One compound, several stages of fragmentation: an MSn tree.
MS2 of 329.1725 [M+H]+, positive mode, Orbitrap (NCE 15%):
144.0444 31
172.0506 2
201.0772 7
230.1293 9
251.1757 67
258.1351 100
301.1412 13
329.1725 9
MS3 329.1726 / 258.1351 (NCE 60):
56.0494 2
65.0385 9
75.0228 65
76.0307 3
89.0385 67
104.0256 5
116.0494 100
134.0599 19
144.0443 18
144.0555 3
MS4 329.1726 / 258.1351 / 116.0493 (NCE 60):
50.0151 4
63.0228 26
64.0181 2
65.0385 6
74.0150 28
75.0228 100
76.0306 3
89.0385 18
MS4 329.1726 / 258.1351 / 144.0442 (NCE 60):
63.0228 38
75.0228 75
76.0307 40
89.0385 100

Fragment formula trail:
C16H21N6O2+, minus C3H5NO gives C13H16N5O+, minus C5H10N4O gives C8H6N+
C16H21N6O2+, minus C3H5NO gives C13H16N5O+, minus C4H10N4 gives C9H6NO+
- Formula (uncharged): C16H20N6O2
- SMILES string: CCNC(=O)N1CCN(C(=O)c2cccc(-n3ccnn3)c2)CC1
- Molecule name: N-ethyl-4-[3-(1H-1,2,3-triazol-1-yl)benzoyl]piperazine-1-carboxamide
